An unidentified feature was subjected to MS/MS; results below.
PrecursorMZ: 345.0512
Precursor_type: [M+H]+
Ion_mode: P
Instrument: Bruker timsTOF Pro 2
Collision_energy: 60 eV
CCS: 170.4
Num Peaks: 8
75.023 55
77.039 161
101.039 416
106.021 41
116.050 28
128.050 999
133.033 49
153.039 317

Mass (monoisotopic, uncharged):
344.0431
What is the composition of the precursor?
C17H11F2N2O2S+
Major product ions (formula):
128.050 C9H6N+, 101.039 C8H5+, 77.039 C6H5+
Identify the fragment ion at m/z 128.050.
C9H6N+
Precursor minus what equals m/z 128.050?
C8H5F2NO2S
Structurally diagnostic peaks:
77.039 = phenyl
Formula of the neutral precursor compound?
C17H10F2N2O2S
In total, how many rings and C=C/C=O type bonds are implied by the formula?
13
Which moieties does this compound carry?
aniline nitrogen, sulfonamide, benzene ring, pyridine, aryl fluoride, alkyne
SMILES:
C#Cc1cc(F)c(NS(=O)(=O)c2cccc3cccnc23)c(F)c1
What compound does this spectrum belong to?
N-(4-ethynyl-2,6-difluorophenyl)quinoline-8-sulfonamide
